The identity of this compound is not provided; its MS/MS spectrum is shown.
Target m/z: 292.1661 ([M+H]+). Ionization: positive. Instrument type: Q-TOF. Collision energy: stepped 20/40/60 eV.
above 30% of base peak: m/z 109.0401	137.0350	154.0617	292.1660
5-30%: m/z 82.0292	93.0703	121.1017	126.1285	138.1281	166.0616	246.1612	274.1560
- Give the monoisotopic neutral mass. 291.1583
- Formula, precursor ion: C15H22N3O3+
- What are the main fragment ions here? 274.1560 C15H20N3O2+; 166.0616 C7H8N3O2+; 154.0617 C6H8N3O2+; 137.0350 C6H5N2O2+; 109.0401 C5H5N2O+
- m/z 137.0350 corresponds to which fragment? C6H5N2O2+
- Neutral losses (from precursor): H2O (water) to 274.1560
- Suggest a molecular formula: C15H21N3O3
- Count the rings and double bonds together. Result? 7
- Which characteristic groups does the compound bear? amide; alcohol; methoxy; piperidine; pyrimidine
- SMILES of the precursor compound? COc1cnc(C(=O)N2CCC(O)C3CCCCC32)nc1
